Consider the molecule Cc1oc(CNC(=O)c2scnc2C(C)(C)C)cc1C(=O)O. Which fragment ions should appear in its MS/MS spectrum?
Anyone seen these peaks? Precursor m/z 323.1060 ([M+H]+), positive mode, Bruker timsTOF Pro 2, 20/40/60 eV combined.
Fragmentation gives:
79.018 (73), 86.006 (108), 93.034 (57), 121.029 (471), 126.038 (158), 127.045 (215), 139.040 (946), 142.069 (294), 168.048 (104), 185.075 (332), 197.075 (112), 323.107 (999)
CCS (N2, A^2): 181.2
